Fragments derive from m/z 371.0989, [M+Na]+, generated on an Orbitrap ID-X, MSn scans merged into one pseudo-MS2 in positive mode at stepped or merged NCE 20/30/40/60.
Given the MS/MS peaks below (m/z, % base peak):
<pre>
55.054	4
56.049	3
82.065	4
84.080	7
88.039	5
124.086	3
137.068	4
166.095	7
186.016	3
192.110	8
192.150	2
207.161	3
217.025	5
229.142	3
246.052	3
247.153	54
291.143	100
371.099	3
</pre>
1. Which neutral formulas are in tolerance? C11H24O10S (+1.9 ppm), C12H20N4O6S (-1.9 ppm), C20H16N2O4 (-3.8 ppm), C10H20ClF3N6S (-4.0 ppm), C13H21F4O4P (-4.8 ppm); 53 CHNOPSFCl formulas within 5 ppm
2. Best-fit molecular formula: C12H20N4O6S
3. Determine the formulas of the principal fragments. 291.143 C12H20N4NaO3+; 247.153 C11H20N4NaO+; 217.025 C5H10N2NaO4S+; 192.110 C8H15N3NaO+; 137.068 C5H10N2NaO+; 84.080 C5H10N+; 82.065 C5H8N+; 55.054 C4H7+
4. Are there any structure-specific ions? 84.080 = tetrahydropyridinium (piperidine type)
5. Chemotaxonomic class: Organic acids and derivatives / Carboxylic acids and derivatives
6. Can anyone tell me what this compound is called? Relebactam
7. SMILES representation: O=C(NC1CCNCC1)C1CCC2CN1C(=O)N2OS(=O)(=O)O
